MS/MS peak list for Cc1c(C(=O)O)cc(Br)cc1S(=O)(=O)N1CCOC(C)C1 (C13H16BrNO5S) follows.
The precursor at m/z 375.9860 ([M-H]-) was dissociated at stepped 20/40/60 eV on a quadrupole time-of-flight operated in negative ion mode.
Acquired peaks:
63.9627 4 O2S-
78.9195 100 Br-
164.0387 64 C5H10NO3S-
231.9207 26 C7H5BrO2S-
331.9963 62 C12H15BrNO3S-
375.9869 15 C13H15BrNO5S-
CCS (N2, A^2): 176.6
